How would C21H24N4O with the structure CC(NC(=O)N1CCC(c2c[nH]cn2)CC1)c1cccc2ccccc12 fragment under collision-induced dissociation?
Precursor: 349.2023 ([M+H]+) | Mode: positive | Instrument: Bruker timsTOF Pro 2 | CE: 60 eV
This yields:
115.055 = 20; 127.055 = 21; 129.071 = 21; 135.092 = 36; 153.071 = 57;
154.078 = 30; 155.086 = 100; 178.098 = 25
CCS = 176.6
